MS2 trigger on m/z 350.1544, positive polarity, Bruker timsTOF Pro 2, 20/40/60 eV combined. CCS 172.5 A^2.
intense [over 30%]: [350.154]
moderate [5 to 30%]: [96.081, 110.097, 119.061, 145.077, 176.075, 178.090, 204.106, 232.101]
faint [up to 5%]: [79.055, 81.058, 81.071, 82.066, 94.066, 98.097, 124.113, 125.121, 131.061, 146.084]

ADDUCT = [M+H]+
FORMULA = C17H23N3O3S
SMILES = c12ccccc1ncn2C(C)C(=O)N1CCC(CS(C)(=O)=O)CC1
